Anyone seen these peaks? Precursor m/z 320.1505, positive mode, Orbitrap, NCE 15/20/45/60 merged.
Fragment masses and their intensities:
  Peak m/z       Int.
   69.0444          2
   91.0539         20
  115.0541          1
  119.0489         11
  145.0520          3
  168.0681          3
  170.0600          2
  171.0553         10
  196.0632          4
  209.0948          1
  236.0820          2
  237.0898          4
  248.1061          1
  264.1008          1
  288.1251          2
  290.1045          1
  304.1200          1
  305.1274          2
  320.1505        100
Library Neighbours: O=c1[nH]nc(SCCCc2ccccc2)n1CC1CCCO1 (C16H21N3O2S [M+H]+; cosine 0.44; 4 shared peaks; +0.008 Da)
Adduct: [M+H]+
Formula: C18H17N5O
Fragments: 237.0898 C14H11N3O+; 91.0539 C7H7+
Groups: methoxy; benzene ring; imidazole; pyrazole; pyrimidine
Smiles: COc1ccccc1-c1c(C)nn2c(-n3ccnc3)cc(C)nc12
